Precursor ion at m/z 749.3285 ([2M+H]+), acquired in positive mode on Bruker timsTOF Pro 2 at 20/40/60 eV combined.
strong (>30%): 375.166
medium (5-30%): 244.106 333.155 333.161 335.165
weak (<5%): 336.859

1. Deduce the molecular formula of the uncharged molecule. C18H22N4O5
2. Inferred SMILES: c1cccn2ncc(CC(=O)N3CCOC(CN(CC(=O)O)C(C)=O)C3)c12
